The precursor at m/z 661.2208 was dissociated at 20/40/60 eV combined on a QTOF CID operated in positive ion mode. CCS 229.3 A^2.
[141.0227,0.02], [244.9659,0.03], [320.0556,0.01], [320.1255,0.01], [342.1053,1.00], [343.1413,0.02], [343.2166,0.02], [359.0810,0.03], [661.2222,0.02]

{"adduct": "[2M+Na]+", "formula": "C16H18FN3OS"}
